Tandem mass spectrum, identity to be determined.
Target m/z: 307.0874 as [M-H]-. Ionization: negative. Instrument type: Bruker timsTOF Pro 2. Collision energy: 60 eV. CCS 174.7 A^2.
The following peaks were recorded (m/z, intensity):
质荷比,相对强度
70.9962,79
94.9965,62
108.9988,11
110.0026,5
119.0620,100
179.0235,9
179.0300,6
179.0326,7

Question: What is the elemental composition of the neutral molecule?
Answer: C13H16N4O3S
Question: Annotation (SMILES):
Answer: CC(=O)NCCNC(=O)c1sc2ncn(C)c(=O)c2c1C
Question: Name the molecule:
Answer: N-[2-({3,5-dimethyl-4-oxo-3H,4H-thieno[2,3-d]pyrimidin-6-yl}formamido)ethyl]acetamide
